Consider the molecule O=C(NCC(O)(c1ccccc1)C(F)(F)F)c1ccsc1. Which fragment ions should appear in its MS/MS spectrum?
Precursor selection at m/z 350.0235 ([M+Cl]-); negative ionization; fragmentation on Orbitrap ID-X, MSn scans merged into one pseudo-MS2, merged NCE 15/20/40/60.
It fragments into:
strong (>30%): 82.9960 [C4H3S-] 139.0096 [C6H5NOS-] 244.0433 [C13H10NO2S-] 314.0459 [C14H11F3NO2S-] 350.0224
medium (5-30%): 41.9983 [CNO-] 68.9956 [CF3-] 110.0071 [C5H4NS-] 160.0402 [C9H6NO2-]
weak (<5%): 132.0454 [C8H6NO-] 138.0019 [C6H4NOS-] 226.0326 [C13H8NOS-]
